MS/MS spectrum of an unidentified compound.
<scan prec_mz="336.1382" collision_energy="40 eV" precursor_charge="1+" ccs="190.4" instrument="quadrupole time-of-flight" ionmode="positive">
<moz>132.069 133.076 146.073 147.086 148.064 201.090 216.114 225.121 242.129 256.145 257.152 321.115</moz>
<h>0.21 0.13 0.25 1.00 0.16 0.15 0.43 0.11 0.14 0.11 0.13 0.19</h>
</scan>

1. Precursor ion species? [M+H]+
2. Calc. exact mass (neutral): 335.1304
3. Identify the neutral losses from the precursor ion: CH3 (a methyl radical) to 321.115
4. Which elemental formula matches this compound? C16H21N3O3S
5. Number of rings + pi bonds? 8
6. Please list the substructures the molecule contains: aniline nitrogen; benzene ring
7. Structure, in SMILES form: c1(-c2ccc(N(C)C)cc2)noc(CC2(CS(C)(=O)=O)CC2)n1
